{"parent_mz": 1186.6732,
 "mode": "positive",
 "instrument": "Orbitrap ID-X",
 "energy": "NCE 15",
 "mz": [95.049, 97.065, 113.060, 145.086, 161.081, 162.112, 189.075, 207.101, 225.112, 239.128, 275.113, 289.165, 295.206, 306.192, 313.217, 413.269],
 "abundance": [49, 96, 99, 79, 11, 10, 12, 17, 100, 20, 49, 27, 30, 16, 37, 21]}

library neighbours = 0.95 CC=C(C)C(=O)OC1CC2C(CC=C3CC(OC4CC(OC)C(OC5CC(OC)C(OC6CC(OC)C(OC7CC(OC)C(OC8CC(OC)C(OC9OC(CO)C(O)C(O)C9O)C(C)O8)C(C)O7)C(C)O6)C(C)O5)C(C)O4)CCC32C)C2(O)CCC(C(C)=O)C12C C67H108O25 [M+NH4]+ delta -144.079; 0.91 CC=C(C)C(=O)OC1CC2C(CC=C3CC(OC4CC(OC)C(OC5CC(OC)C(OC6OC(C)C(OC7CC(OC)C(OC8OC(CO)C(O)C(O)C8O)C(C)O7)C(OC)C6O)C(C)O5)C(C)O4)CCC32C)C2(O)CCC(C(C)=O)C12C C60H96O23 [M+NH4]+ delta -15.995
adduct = [M+NH4]+
neutral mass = 1168.6393
formula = C60H96O22
np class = Terpenoids / Steroids / Pregnane steroids
smiles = CC=C(C)C(=O)OC1CC2C(CC=C3CC(OC4CC(OC)C(OC5CC(OC)C(OC6CC(OC)C(OC7CC(OC)C(OC8OC(CO)C(O)C(O)C8O)C(C)O7)C(C)O6)C(C)O5)C(C)O4)CCC32C)C2(O)CCC(C(C)=O)C12C
name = Hoodigoside I
reported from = Hoodia gordonii
